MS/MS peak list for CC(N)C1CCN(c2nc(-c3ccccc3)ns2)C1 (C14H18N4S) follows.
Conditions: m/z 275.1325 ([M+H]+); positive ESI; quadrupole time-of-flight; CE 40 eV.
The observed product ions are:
```text
(69.070;22)
(77.038;13)
(94.065;14)
(96.081;30)
(98.096;12)
(104.050;78)
(107.061;22)
(122.084;61)
(123.092;42)
(128.053;76)
(136.022;100)
(155.064;26)
(163.033;38)
(178.044;11)
(190.044;81)
(258.108;33)
```
CCS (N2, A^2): 164.2
